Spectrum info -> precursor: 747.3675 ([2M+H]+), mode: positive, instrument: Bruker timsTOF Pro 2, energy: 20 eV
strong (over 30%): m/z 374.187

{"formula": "C23H23N3O2"}
